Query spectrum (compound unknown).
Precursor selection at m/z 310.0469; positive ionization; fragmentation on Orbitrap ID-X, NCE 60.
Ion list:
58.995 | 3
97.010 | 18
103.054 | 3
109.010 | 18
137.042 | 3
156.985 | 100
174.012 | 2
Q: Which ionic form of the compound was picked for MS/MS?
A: [M+H]+
Q: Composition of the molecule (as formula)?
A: C15H13ClFNOS
Q: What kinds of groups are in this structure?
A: amide; benzene ring; thiophene; aryl fluoride; aryl chloride
Q: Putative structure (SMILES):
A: O=C(NCC1(c2cccs2)CC1)c1c(F)cccc1Cl
